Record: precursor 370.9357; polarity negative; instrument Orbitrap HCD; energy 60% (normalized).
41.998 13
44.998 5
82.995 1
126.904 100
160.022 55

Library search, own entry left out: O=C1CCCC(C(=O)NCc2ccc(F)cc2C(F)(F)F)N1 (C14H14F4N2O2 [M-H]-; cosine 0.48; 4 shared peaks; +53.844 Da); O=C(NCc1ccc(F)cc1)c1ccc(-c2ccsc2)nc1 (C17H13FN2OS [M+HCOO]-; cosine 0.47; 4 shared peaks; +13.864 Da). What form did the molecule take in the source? [M-H]-. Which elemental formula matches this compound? C12H9IN2O2S. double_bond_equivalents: 9. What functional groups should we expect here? amide; benzene ring; thiophene. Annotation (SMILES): O=C(NNC(=O)c1ccccc1I)c1cccs1.
